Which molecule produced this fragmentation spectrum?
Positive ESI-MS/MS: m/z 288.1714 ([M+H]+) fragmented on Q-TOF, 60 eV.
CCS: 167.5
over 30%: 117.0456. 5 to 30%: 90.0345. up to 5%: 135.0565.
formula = C16H21N3O2
smiles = CCC1(CO)CCN(C(=O)c2ccc3cc[nH]c3n2)CC1
